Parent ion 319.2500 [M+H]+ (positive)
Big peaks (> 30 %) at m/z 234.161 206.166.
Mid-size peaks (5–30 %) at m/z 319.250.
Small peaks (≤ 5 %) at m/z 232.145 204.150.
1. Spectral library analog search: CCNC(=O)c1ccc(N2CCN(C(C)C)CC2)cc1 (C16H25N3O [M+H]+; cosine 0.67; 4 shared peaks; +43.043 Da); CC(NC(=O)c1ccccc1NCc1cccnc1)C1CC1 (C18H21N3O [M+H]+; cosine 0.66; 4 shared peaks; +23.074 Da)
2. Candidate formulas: C15H31FN4O2 (-1.2 ppm), C18H30N4O (+2.4 ppm), C17H35ClN2O (-3.4 ppm), C11H27FN10 (+7.2 ppm), C15H34N4OS (-8.2 ppm); 8 CHNOPSFCl formulas within 10 ppm
3. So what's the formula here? C18H30N4O
4. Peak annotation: 234.161 C13H20N3O+, 206.166 C12H20N3+
5. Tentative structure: Cc1nc(NC(C)C(=O)N2CCCCC2)nc(C)c1CC(C)C
6. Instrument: Bruker timsTOF Pro 2
7. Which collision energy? 20 eV
8. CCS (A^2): 184.1
